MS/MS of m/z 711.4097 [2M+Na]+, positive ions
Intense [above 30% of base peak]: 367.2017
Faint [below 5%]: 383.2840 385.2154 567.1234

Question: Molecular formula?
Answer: C20H28N2O3
Question: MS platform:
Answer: Bruker timsTOF Pro 2
Question: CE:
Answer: 40 eV
Question: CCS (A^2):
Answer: 280.9
